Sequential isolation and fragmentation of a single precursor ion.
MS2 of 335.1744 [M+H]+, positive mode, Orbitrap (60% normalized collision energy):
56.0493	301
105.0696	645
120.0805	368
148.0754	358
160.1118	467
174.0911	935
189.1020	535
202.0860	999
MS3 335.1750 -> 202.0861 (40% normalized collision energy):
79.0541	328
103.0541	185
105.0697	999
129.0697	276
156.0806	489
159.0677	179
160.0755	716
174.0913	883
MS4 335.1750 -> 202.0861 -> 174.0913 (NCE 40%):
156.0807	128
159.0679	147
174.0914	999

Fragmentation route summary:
C21H23N2O2+ -(C9H11N)-> C12H12NO2+ -(CO)-> C11H12NO+
Q: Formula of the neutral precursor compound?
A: C21H22N2O2
Q: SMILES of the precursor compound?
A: Cc1ccc(N2C(=O)CC(N3CCc4ccccc4C3)C2=O)cc1C
